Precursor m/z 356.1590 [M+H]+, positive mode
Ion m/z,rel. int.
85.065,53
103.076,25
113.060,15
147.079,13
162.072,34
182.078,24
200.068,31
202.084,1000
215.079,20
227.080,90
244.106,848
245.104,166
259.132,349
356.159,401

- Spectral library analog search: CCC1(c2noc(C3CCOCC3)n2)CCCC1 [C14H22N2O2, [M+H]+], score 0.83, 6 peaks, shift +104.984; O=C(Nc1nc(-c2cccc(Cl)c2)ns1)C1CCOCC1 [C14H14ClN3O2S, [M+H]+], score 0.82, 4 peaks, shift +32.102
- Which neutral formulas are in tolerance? C17H20F3N3O2 (+2.7 ppm), C15H31ClNO2PS (+4.4 ppm), C20H19F2N3O (+5.9 ppm), C13H27Cl2N5O2 (-6.9 ppm); 58 CHNOPSFCl formulas within 10 ppm
- Which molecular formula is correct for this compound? C17H20F3N3O2
- Translate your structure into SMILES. FC(F)(F)CCc1ccccc1NCc1noc(C2CCOCC2)n1
- Compound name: N-{[5-(oxan-4-yl)-1,2,4-oxadiazol-3-yl]methyl}-2-(3,3,3-trifluoropropyl)aniline
- MS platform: Bruker timsTOF Pro 2
- CE: 20 eV
- Collision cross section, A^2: 184.4
